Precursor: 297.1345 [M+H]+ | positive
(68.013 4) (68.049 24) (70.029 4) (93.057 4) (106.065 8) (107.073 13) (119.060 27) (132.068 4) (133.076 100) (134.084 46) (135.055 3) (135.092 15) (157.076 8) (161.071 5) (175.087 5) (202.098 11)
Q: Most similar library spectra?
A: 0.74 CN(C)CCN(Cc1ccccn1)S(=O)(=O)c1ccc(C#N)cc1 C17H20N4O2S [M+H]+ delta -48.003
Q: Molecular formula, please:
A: C16H16N4O2
Q: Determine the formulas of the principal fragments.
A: 135.092 C8H11N2+; 134.084 C8H10N2+; 133.076 C8H9N2+; 119.060 C7H7N2+; 68.049 C4H6N+
Q: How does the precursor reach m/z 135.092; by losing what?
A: C8H6N2O2
Q: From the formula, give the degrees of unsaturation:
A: 11
Q: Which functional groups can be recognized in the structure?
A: amide, pyridine, pyrimidine
Q: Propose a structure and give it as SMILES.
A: O=C(c1cc(=O)[nH]c(C2CC2)n1)N1CCCc2ncccc21
Q: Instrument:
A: Orbitrap ID-X
Q: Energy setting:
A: NCE 60
